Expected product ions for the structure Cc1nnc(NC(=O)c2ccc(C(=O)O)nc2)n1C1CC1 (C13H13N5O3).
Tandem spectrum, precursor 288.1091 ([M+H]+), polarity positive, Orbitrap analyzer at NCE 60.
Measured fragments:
# Abundant
41.0384 [C3H5+]; 78.0335 [C5H4N+]; 106.0284 [C6H4NO+]; 165.0771 [C7H9N4O+]
# Less abundant
51.0227; 96.0441 [C5H6NO+]; 139.0975 [C6H11N4+]; 173.0696 [C8H7N5+]; 201.0647; 202.0724 [C9H8N5O+]
